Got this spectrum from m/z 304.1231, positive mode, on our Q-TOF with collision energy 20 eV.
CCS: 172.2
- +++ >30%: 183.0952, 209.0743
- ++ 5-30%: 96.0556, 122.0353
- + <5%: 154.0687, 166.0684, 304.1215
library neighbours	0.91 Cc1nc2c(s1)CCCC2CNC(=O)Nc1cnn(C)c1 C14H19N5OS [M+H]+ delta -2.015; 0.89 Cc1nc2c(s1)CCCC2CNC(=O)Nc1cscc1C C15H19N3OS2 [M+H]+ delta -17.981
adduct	[M+H]+
neutral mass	303.1154
formula	C14H17N5OS
smiles	O=C(NCCc1nc2c(s1)CCCC2)Nc1cccnn1
